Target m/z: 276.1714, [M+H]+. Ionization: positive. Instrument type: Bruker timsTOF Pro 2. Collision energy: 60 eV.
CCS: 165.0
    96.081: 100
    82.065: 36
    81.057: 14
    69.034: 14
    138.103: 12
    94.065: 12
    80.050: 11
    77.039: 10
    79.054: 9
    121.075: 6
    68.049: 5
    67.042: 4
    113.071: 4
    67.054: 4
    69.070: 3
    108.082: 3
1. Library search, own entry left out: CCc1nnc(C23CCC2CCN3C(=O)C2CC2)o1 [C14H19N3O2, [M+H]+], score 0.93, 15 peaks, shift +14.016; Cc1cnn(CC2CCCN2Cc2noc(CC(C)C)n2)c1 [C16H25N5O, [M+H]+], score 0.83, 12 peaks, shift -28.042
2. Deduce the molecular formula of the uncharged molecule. C15H21N3O2
3. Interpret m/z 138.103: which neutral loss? C8H10O2
4. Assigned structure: CC(C)c1nnc(C23CCC2CCN3C(=O)C2CC2)o1
5. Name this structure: rac-(1R,5R)-2-cyclopropanecarbonyl-1-[5-(propan-2-yl)-1,3,4-oxadiazol-2-yl]-2-azabicyclo[3.2.0]heptane
